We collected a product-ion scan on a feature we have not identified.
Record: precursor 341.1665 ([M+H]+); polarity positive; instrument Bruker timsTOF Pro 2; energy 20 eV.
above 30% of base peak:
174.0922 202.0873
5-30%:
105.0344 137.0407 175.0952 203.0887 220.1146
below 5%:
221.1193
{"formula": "C20H21FN2O2", "smiles": "O=C(NCCc1cccc(F)c1)C1CCCN1C(=O)c1ccccc1"}
